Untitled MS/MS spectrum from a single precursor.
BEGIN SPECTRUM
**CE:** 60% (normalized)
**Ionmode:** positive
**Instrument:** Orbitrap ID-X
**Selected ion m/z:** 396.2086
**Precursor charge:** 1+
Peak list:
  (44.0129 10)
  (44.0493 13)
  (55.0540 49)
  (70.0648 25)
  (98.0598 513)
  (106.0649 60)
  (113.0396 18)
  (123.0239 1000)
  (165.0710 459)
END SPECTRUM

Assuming [M+H]+, subtracting the adduct gives 396.2086 - 1.0073 = 395.2013 Da for the neutral.
Accurate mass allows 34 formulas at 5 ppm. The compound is C23H26FN3O2 (+1.1 ppm, 12 rings plus double bonds).
Interpretation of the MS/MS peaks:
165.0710 C10H10FO+, loss of C13H17N3O
123.0239 C7H4FO+, loss of C16H23N3O
106.0649 C7H8N+, loss of C16H19FN2O2
98.0598 C5H8NO+, loss of C18H19FN2O
55.0540 C4H7+, loss of C19H20FN3O2
Substructure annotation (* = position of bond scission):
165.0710 *CCCC(=O)c1ccc(F)cc1
123.0239 *C(=O)c1ccc(F)cc1
106.0649 *CN(*)c1ccccc1
Which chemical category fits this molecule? Organic oxygen compounds > Organooxygen compounds > Carbonyl compounds
Conclusion: spiperone, C23H26FN3O2, O=C(CCCN1CCC2(CC1)C(=O)NCN2c1ccccc1)c1ccc(F)cc1.
